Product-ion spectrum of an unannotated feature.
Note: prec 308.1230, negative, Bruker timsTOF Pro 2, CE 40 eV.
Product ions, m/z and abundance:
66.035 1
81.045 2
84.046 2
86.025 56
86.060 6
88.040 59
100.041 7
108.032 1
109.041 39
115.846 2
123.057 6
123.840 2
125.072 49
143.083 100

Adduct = [M-H]-
Formula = C12H18F3N3O3
Groups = amide, urea, morpholine, trifluoromethyl
Smiles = FC(F)(F)C1(CNC(=O)N2CCOC(C(=O)NC)C2)CC1
Name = N2-methyl-N4-{[1-(trifluoromethyl)cyclopropyl]methyl}morpholine-2,4-dicarboxamide
